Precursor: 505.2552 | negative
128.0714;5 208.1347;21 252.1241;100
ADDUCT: [2M-H]-
NEUTRAL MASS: 253.1314
FORMULA: C13H19NO4
FRAGMENTS: 252.1241 C13H18NO4-; 208.1347 C12H18NO2-; 128.0714 C6H10NO2-
SMILES: O=C(O)C1CCCN(C(=O)C2CC3CCC2O3)C1
INSTRUMENT: Bruker timsTOF Pro 2
COLLISION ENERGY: stepped 20/40/60 eV
CCS: 220.5
